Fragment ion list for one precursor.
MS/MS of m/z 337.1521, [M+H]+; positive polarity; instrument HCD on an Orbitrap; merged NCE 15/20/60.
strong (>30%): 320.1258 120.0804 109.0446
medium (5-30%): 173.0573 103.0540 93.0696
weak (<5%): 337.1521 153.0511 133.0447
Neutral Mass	336.1449
Precursor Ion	C18H20F3N2O+
Neutral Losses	H3N (ammonia) to 320.1258
Formula	C18H19F3N2O
Smiles	NC(CNC(=O)CC(c1ccccc1)C(F)(F)F)c1ccccc1
